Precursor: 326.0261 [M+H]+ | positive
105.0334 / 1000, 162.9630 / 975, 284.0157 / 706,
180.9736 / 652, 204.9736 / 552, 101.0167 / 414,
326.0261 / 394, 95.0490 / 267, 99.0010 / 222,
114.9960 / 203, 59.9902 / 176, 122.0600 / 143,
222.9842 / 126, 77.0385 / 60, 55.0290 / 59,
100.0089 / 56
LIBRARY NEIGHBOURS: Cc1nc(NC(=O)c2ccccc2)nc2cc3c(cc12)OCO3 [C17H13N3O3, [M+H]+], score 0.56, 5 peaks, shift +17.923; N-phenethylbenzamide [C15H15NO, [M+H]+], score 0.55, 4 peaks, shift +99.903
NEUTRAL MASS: 325.0191
FORMULA: C12H11N3O4S2
PRECURSOR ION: C12H12N3O4S2+
FRAGMENTS: 284.0157 C10H10N3O3S2+, 162.9630 C3H3N2O2S2+, 105.0334 C7H5O+
DIAGNOSTIC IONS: 105.0334 = benzoyl; 77.0385 = phenyl
SMILES: CC(=O)Nc1ncc(S(=O)(=O)NC(=O)c2ccccc2)s1
INSTRUMENT: Orbitrap ID-X
COLLISION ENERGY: NCE 20/30/60 merged
